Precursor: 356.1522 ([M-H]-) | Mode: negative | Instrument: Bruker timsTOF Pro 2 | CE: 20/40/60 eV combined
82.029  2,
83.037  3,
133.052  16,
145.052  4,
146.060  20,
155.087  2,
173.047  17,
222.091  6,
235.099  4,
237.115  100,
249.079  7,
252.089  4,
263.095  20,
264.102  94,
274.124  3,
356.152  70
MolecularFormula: C21H19N5O. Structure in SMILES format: CC1=C(C(=O)Nc2ccccc2)C(C=Cc2ccccc2)n2ncnc2N1.
